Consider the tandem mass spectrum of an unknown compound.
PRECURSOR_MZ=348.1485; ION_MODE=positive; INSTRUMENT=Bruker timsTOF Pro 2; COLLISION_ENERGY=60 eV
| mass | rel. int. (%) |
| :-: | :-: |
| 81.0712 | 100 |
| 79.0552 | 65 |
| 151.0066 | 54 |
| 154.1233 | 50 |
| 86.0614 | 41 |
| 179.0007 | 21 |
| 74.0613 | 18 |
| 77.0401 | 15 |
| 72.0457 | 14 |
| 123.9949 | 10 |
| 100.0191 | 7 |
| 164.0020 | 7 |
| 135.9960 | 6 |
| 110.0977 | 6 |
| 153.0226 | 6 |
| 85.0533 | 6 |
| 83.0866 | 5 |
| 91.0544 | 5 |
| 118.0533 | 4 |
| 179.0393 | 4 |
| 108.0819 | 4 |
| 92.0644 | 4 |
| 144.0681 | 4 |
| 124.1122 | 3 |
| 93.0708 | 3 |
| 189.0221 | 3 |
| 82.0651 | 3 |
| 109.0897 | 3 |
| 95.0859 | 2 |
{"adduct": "[M+H]+", "formula": "C18H22ClN3O2", "smiles": "c1c(NC(=O)CCN2CCOCC23CCCC3)ccc(C#N)c1Cl"}
